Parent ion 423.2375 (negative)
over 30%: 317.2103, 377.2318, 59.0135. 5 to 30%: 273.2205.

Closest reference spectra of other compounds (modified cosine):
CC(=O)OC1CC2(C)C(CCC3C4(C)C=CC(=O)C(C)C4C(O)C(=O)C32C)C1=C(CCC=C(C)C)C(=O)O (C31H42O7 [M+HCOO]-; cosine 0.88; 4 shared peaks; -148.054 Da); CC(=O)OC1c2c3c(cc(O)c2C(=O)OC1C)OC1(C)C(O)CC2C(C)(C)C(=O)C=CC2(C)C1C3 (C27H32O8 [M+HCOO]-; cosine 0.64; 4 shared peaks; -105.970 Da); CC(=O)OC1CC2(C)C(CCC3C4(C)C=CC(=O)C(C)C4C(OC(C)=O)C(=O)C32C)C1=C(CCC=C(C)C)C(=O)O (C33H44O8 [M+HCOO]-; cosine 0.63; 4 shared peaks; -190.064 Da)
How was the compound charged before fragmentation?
[M+HCOO]-
Formula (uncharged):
C22H34O5
Main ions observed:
377.2318 C22H33O5-, 317.2103 C20H29O3-, 273.2205 C19H29O-, 59.0135 C2H3O2-
Anything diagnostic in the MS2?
59.0135 = acetate or sugar cross-ring ion
Identify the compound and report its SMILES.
CC(=O)OC1C(=O)C(C)=C(CCC(C)CC(=O)O)C2(C)CCCC(C)(C)C12
Instrument:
Orbitrap ID-X
Collision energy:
stepped or merged NCE 20/30/60
